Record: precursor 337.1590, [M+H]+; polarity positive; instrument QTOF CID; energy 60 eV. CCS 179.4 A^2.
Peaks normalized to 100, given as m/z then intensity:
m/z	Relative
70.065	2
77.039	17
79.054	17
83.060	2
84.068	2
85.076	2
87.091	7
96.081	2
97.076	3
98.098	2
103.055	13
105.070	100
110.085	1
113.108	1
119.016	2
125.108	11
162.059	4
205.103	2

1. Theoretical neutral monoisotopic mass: 336.1508
2. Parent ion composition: C17H25N2O3S+
3. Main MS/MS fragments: 105.070 C8H9+, 79.054 C6H7+, 77.039 C6H5+
4. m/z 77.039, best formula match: C6H5+
5. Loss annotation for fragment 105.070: C9H16N2O3S
6. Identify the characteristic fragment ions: 77.039 = phenyl
7. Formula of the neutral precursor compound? C17H24N2O3S
8. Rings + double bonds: 7
9. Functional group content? amide, tertiary amine, benzene ring, piperazine
10. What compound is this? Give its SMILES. O=C(Cc1ccccc1C)N1CCN(C2CCS(=O)(=O)C2)CC1
